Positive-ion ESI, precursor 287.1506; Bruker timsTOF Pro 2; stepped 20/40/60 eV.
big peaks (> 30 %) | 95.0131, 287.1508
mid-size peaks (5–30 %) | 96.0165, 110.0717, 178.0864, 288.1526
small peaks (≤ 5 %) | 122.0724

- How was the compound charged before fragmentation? [M+H]+
- Anyone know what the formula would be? C15H18N4O2
- Predicted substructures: amide, aniline nitrogen, piperidine, furan
- Structure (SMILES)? Cc1ccc(NC2CCN(C(=O)c3ccoc3)CC2)nn1
